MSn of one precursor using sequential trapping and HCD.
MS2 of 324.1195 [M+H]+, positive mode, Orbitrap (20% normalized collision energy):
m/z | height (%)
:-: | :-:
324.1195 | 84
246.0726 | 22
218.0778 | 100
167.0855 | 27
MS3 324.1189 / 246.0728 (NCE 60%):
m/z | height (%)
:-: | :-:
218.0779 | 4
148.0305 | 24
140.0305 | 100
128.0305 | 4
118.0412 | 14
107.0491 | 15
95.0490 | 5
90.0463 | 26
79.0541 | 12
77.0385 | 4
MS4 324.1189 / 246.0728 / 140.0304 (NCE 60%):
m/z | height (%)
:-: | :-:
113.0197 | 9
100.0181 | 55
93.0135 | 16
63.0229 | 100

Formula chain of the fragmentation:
C20H16F2NO+, minus C6H6 gives C14H10F2NO+, minus C7H6O gives C7H4F2N+
{"formula": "C20H15F2NO", "smiles": "O=C(Nc1c(F)cccc1F)C(c1ccccc1)c1ccccc1"}
